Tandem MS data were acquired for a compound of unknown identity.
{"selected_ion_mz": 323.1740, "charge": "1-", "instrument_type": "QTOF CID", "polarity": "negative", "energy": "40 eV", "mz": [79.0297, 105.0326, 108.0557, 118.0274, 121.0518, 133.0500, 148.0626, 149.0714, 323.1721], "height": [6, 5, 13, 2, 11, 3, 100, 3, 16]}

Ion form [M-H]-; neutral M computed as 323.1740 + 1.0073 = 324.1813.
Considering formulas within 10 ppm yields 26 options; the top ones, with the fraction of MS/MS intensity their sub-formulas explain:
C16H20N8 +0.6 ppm, 100%
C13H21FN8O -3.0 ppm, 100%
C15H24N4O4 +4.7 ppm, 100%
C15H25ClN6 -5.1 ppm, 100%
C13H24N8S -9.8 ppm, 100%
Parsimony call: C16H20N8 (+0.6 ppm, RDBE 11) beats C15H24N4O4, which covers the fragments equally but needs more heteroatom kinds.
MS2 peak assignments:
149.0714 C6H7N5-, loss of C10H12N3
148.0626 C6H6N5-, loss of C10H13N3
133.0500 C6H5N4-, loss of C10H14N4
121.0518 C5H5N4-, loss of C11H14N4
108.0557 C5H6N3-, loss of C11H13N5
105.0326 C5H3N3-, loss of C11H16N5
79.0297 C4H3N2-, loss of C12H16N6
Parts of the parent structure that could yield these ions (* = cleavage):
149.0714 *Nc1ncnc2c1cnn2C
148.0626 *Nc1ncnc2c1cnn2C
133.0500 *c1ncnc2c1cnn2C
121.0518 *c1ncnc2c1cnn2*
Pretty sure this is c1(N2CCCC(Nc3ncnc4c3cnn4C)C2)ccc(C)nn1 - formula checks out as C16H20N8.
